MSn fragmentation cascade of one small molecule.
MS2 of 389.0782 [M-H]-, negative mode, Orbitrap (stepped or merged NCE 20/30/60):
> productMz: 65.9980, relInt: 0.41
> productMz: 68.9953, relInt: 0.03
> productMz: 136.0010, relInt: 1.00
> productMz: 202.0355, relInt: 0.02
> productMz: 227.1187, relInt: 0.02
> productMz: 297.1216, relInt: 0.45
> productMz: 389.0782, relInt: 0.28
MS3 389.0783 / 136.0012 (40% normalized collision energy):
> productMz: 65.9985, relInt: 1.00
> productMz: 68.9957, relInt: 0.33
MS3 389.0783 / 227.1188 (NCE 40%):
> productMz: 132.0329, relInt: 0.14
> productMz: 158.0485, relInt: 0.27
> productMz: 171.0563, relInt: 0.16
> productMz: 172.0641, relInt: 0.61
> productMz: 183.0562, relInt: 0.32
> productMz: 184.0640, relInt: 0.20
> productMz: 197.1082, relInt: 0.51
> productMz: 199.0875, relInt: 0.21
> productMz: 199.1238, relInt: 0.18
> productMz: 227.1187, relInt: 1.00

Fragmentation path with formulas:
C16H16F3N2O4S-, minus C12H15NO3S gives C4HF3NO-
Q: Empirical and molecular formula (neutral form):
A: C16H17F3N2O4S
Q: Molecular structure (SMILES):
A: O=S(=O)(NCCC1=CCCCC1)c1ccc(-c2cc(C(F)(F)F)on2)o1
Q: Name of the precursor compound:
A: N-[2-(CYCLOHEX-1-EN-1-YL)ETHYL]-5-[5-(TRIFLUOROMETHYL)-1,2-OXAZOL-3-YL]FURAN-2-SULFONAMIDE
